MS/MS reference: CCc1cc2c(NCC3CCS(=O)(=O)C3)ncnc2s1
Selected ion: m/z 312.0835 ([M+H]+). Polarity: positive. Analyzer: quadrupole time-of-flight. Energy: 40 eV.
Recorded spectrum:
133.032 (3, C5H9O2S+), 152.041 (2), 163.033 (2, C8H7N2S+), 164.034 (3), 165.038 (3), 179.052 (4), 180.060 (11, C8H10N3S+), 192.062 (3), 193.080 (3), 204.060 (7, C10H10N3S+), 218.076 (12, C11H12N3S+), 220.091 (100, C11H14N3S+), 312.084 (27, C13H18N3O2S2+)
